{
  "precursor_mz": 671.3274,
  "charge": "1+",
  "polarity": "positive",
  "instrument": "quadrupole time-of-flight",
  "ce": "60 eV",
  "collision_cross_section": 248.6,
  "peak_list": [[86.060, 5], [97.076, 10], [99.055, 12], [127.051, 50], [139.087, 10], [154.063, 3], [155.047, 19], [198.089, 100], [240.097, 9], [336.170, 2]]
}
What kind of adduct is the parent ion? [2M+H]+
Based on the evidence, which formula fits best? C15H21N5O4
Output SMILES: Cc1n[nH]c(C)c1C1COCCN1C(=O)CN1C(=O)CN(C)C1=O
